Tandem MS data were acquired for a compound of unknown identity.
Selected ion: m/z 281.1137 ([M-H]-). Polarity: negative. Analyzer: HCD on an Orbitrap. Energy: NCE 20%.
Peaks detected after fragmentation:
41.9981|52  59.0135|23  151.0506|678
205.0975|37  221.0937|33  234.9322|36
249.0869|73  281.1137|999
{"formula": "C13H18N2O5", "smiles": "COCC(C)(CC(=O)O)NC(=O)c1ccc(=O)n(C)c1"}
